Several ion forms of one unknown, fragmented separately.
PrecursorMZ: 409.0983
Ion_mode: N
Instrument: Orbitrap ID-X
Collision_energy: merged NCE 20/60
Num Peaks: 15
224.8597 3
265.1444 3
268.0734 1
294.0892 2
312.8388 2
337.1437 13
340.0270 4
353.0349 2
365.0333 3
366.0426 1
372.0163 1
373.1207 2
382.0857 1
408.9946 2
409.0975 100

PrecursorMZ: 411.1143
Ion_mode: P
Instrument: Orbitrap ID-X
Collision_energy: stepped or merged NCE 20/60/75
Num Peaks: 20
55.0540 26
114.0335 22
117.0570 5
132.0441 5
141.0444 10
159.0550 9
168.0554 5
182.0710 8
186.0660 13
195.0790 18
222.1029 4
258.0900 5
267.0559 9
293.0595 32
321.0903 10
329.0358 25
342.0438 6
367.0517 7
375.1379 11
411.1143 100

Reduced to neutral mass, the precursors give 410.1056 from 409.0983 as [M-H]-; 410.1070 from 411.1143 as [M+H]+.
formula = C22H20Cl2N4
fragments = from the [M+H]+ precursor, 375.1379 C22H20ClN4+, 329.0358 C16H11Cl2N4+, 293.0595 C16H10ClN4+, 195.0790 C12H9N3+, 55.0540 C4H7+
smiles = Clc1ccc(Nc2nc3ccccc3c3nc(C4CCCCC4)[nH]c23)cc1Cl
